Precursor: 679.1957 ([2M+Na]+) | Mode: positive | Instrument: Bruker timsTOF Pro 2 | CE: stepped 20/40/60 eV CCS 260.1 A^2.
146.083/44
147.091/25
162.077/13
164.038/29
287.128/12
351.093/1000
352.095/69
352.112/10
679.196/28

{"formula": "C13H20N4O2S2", "smiles": "s1c(NS(=O)(=O)c2cn(CC(C)C)cn2)nc(CC)c1C", "name": "N-(4-ethyl-5-methyl-1,3-thiazol-2-yl)-1-(2-methylpropyl)-1H-imidazole-4-sulfonamide"}
